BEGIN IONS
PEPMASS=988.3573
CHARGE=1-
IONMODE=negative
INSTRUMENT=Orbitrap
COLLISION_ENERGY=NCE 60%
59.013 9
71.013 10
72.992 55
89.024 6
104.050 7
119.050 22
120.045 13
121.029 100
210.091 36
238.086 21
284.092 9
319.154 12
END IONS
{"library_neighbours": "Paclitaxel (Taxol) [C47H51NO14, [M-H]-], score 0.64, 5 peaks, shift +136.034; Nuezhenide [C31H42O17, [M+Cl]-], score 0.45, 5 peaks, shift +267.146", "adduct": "[M+HCOO]-", "formula": "C50H57NO17", "diagnostic_ions": "59.013 = acetate or sugar cross-ring ion", "class": "Lipids and lipid-like molecules / Prenol lipids", "groups": "ester; amide; ketone; alcohol; glycoside; benzene ring", "name": "10-Deacetyl-7-xylosyl Paclitaxel", "smiles": "CC(=O)OC12COC1CC(OC1OCC(O)C(O)C1O)C1(C)C(=O)C(O)C3=C(C)C(OC(=O)C(O)C(NC(=O)c4ccccc4)c4ccccc4)CC(O)(C(OC(=O)c4ccccc4)C21)C3(C)C", "main_family": "Taxaceae"}
